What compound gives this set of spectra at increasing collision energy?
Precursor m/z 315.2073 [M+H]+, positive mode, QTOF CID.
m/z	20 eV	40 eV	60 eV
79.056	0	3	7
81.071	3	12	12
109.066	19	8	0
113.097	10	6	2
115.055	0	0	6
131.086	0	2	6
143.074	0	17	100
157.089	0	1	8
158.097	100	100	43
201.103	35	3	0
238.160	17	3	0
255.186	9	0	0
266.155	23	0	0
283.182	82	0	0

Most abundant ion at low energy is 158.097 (C11H12N+); at high energy it is 143.074 (C10H9N+).
- Annotate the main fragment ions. 283.182 C18H23N2O+, 266.155 C18H20NO+, 201.103 C12H13N2O+, 158.097 C11H12N+, 143.074 C10H9N+, 109.066 C7H9O+, 81.071 C6H9+
- Which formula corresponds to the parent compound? C19H26N2O2
- Write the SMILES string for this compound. N(CCc1c[nH]c2c(C)cccc12)C(=O)C1(OC)CCCCC1
